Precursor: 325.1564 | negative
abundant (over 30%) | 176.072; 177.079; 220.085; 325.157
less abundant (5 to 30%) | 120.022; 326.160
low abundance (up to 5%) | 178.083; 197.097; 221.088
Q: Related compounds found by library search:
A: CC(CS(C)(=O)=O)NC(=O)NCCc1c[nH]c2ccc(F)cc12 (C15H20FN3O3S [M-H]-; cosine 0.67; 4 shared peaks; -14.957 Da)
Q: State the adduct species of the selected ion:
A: [M-H]-
Q: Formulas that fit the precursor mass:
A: C16H23FN2O4 (-1.6 ppm), C10H24FN6O3P (+1.6 ppm), C19H22N2O3 (+1.9 ppm), C14H23ClN6O (+4.6 ppm), C16H23F5O (-9.9 ppm); 39 CHNOPSFCl formulas within 10 ppm
Q: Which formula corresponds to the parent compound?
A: C19H22N2O3
Q: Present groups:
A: amide, benzene ring
Q: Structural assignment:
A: c1cccc(C(C)Oc2ccc(C(=O)NC(C)(C)C(N)=O)cc2)c1
Q: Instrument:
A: Bruker timsTOF Pro 2
Q: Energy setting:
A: 20 eV
Q: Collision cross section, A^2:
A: 192.1
